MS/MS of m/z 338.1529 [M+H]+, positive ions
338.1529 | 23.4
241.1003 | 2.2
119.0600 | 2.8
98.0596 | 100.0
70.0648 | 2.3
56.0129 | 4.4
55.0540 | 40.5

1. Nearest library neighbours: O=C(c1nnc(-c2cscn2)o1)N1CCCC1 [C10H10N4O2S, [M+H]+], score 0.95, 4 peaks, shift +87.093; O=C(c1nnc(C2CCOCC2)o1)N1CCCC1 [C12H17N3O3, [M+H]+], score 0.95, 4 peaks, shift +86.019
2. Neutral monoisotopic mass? 337.1460
3. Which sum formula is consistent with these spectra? C16H23N3O3S
4. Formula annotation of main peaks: 98.0596 C5H8NO+, 56.0129 C2H2NO+, 55.0540 C4H7+
5. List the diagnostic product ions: 70.0648 = pyrrolinium (proline/pyrrolidine immonium)
6. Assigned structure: Cc1ccc(S(=O)(=O)N2CCN(C(=O)N3CCCC3)CC2)cc1
7. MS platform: Orbitrap ID-X
8. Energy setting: stepped or merged NCE 20/30/60
